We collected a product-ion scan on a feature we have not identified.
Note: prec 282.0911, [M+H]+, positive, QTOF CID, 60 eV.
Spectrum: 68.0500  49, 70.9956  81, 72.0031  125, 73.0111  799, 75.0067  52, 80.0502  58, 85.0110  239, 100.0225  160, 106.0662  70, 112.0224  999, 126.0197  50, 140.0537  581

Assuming [M+H]+, subtracting the adduct gives 282.0911 - 1.0073 = 281.0838 Da for the neutral.
Taking C12H15N3O3S from the 32 candidates at 10 ppm (+1.5 ppm error, RDBE 7).
Consistent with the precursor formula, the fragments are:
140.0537 C7H10NS+, loss of C5H6N2O3
126.0197 C5H4NO3+, loss of C7H12N2S
112.0224 C5H6NS+, loss of C7H10N2O3
100.0225 C4H6NS+, loss of C8H10N2O3
68.0500 C4H6N+, loss of C8H10N2O3S
Substructure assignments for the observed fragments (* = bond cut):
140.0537 *C(CC)c1ncc(C)s1
126.0197 *C(=O)c1cc(OC)no1
112.0224 *C(*)c1ncc(C)s1
100.0225 *c1ncc(C)s1
The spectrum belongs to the C12H15N3O3S compound CCC(NC(=O)c1cc(OC)no1)c1ncc(C)s1.
